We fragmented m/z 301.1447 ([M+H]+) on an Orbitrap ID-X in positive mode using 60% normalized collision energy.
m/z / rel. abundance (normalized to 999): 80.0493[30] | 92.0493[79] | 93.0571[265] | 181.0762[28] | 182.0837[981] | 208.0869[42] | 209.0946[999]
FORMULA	C19H16N4
GROUPS	aniline nitrogen; benzene ring; pyridine; imidazole
SMILES	c1cncc(CNc2cccc(-c3nc4ccccc4[nH]3)c2)c1
